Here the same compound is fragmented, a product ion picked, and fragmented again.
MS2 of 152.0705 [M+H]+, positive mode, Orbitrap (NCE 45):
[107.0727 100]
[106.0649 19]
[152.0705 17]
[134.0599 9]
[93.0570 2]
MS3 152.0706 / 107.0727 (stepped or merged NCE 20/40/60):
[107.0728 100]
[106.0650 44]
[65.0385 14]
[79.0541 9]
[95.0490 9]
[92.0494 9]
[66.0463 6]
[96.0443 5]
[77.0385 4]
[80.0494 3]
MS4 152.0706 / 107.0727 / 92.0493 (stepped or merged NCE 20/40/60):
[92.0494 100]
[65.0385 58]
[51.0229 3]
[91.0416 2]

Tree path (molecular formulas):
C8H10NO2+, minus CHO2 gives C7H9N+, minus CH3 gives C6H6N+
FORMULA: C8H9NO2
SMILES: Cc1ncccc1CC(=O)O
NAME: 2-(2-methylpyridin-3-yl)acetic acid
